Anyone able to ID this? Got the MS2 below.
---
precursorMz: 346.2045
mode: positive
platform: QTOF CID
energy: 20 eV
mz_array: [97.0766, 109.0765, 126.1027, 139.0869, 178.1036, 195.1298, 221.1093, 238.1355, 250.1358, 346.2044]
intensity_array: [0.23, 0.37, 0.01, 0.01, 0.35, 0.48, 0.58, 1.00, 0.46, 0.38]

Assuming [M+H]+, subtracting the adduct gives 346.2045 - 1.0073 = 345.1972 Da for the neutral.
Of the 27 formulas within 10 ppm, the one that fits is C18H24FN5O (+2.1 ppm, RDBE 9).
Assigned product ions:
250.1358 C13H17FN3O+, loss of C5H8N2
238.1355 C12H17FN3O+, loss of C6H8N2
221.1093 C12H14FN2O+, loss of C6H11N3
195.1298 C11H16FN2+, loss of C7H9N3O
109.0765 C6H9N2+, loss of C12H16FN3O
The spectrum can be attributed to 3-[(3,5-dimethyl-1H-pyrazol-4-yl)methyl]-1-[1-(2-fluorophenyl)piperidin-3-yl]urea, C18H24FN5O, Cc1n[nH]c(C)c1CNC(=O)NC1CCCN(c2ccccc2F)C1.
Stereo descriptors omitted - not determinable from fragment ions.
